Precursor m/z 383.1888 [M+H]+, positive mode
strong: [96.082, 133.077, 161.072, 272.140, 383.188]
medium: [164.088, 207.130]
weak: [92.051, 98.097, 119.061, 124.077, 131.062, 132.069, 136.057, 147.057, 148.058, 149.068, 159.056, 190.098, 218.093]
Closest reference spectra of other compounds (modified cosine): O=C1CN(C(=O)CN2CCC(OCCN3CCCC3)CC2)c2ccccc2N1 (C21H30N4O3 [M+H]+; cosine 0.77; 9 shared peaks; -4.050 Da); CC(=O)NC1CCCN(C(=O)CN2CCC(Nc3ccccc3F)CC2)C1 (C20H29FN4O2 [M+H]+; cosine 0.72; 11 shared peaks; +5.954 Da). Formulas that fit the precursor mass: C9H26F3N8O3P (-0.6 ppm), C21H23FN4O2 (+2.7 ppm), C17H28F2O7 (+3.2 ppm), C22H32Cl2O (-3.9 ppm), C16H23F5N4O (+6.1 ppm); 75 CHNOPSFCl formulas within 10 ppm. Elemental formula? C21H23FN4O2. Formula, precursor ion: C21H24FN4O2+. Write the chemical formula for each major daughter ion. 272.140 C15H18N3O2+, 218.093 C11H12N3O2+, 207.130 C12H16FN2+, 164.088 C10H11FN+, 96.082 C6H10N+. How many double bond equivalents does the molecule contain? 12. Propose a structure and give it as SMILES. c1cccc2c1N(C(=O)CN1CCC(Nc3ccc(F)cc3)CC1)CC(=O)N2. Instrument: Bruker timsTOF Pro 2. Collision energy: stepped 20/40/60 eV. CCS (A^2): 197.2.
